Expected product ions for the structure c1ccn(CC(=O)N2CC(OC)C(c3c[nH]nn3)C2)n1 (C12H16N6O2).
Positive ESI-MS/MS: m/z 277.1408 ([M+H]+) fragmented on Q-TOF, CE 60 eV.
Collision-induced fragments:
strong (>30%): 80.0505 [C5H6N+] 81.0469 [C4H5N2+] 107.0613 [C6H7N2+]
medium (5-30%): 78.0344 [C5H4N+] 79.0428 [C5H5N+] 92.0504 [C6H6N+] 93.0585 [C6H7N+] 94.0293 [C5H4NO+] 94.0657 [C6H8N+] 95.0609 104.0506 [C7H6N+] 119.0612 131.0610
weak (<5%): 77.0392 106.0536 [C6H6N2+] 121.0772
Collision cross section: 158.6
